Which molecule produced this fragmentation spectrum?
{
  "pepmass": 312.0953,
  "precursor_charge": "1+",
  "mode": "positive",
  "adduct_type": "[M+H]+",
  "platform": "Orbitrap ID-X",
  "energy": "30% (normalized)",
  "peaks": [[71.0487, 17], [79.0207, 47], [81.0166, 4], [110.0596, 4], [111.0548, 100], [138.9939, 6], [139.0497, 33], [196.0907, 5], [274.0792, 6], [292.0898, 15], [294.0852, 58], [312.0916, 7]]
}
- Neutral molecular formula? C14H12F3N3O2
- Annotation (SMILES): c1ncc(C(=O)Nc2cc(C(F)(F)F)ccc2OC)nc1C
